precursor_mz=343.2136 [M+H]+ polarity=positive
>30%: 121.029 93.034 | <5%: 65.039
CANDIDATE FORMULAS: C19H26N4O2 (+2.2 ppm), C9H24F2N10O2 (+3.4 ppm), C11H31ClN8S (-5.2 ppm), C18H30O6 (+6.1 ppm); 33 CHNOPSFCl formulas within 10 ppm
FORMULA: C19H26N4O2
PRECURSOR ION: C19H27N4O2+
FRAGMENTS: 121.029 C7H5O2+; 93.034 C6H5O+; 65.039 C5H5+
SMILES: CCC(C)Oc1ccc(C(=O)N2CCCC(Cn3ccnn3)C2)cc1
INSTRUMENT: Bruker timsTOF Pro 2
COLLISION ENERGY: 60 eV
CCS: 189.6
